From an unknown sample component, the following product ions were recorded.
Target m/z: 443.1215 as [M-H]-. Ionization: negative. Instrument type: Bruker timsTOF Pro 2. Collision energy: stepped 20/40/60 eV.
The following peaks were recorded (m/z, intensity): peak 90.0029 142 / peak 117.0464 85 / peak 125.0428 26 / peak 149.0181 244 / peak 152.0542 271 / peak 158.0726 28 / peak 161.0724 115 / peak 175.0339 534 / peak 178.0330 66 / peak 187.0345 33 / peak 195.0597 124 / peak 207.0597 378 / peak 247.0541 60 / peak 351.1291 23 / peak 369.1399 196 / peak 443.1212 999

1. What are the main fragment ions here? 207.0597 C10H11N2OS-, 175.0339 C9H7N2S-, 152.0542 C8H10NS-, 149.0181 C7H5N2S-, 90.0029 C2H4NOS-
2. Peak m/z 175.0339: C9H7N2S-
3. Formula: C21H24N4O3S2
4. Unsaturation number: 12
5. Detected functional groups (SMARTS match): amide; methoxy; thioether; benzene ring; thiophene; imidazole
6. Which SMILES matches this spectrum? COCCn1c(SCC(=O)Nc2sc3c(c2C(N)=O)CCCC3)nc2ccccc21
